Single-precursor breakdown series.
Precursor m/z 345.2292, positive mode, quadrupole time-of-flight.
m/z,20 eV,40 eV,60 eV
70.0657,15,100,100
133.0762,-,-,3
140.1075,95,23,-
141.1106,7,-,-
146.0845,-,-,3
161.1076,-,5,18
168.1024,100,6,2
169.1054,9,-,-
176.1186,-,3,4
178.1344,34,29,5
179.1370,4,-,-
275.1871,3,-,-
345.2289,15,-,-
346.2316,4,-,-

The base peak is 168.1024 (C9H14NO2+) when the collision energy is low and 70.0657 (C4H8N+) when it is high.
- What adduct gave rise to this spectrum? [M+H]+
- Peak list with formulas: 178.1344 C10H16N3+; 168.1024 C9H14NO2+; 161.1076 C10H13N2+; 140.1075 C8H14NO+; 70.0657 C4H8N+
- Determine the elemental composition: C19H28N4O2
- Annotation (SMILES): O=C(CCC)N1CCCC1C(=O)N1CCC(c2nccc(C)n2)CC1
